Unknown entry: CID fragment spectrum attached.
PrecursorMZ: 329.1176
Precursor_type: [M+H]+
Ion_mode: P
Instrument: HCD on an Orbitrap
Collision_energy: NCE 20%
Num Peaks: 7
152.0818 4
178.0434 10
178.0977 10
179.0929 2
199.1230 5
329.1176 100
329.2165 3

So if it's [M+H]+, the molecule itself is 329.1176 - 1.0073 = 328.1103 Da.
Formula: C15H16N6OS, -0.9 ppm, RDBE 11 (one of 34 candidates at 5 ppm).
Annotated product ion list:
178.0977 C9H12N3O+, loss of C6H5N3S
178.0434 C8H8N3S+, loss of C7H9N3O
152.0818 C7H10N3O+, loss of C8H7N3S
Substructures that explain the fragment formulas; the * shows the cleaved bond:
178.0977 *CCN(CC*)c1nccc(OC)n1
What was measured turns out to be COc1ccnc(N2CCN(c3ncnc4ccsc34)CC2)n1, i.e. C15H16N6OS.
Exact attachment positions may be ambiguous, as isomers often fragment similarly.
